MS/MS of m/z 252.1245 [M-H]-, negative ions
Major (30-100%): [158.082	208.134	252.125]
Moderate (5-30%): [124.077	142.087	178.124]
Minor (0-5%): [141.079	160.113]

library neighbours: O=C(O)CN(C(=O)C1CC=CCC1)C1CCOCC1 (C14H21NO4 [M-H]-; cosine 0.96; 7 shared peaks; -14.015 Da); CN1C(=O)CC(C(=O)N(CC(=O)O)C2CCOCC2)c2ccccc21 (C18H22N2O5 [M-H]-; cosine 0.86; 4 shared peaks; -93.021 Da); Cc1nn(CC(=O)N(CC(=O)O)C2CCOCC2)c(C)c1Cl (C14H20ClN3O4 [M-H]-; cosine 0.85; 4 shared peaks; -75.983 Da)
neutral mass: 253.1314
formula: C13H19NO4
groups: carboxylic acid, amide
smiles: O=C(O)CN(C(=O)C1CC=CC1)C1CCOCC1
instrument: Bruker timsTOF Pro 2
collision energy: 20 eV
ccs: 162.3
